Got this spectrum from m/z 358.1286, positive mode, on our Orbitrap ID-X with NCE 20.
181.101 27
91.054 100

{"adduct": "[M+H]+", "formula": "C19H19NO6", "fragments": "91.054 C7H7+", "rdbe": "11", "groups": "carboxylic acid; ester; carbamate; benzene ring", "name": "Z-Asp(OBzl)-OH", "smiles": "O=C(CC(NC(=O)OCc1ccccc1)C(=O)O)OCc1ccccc1"}
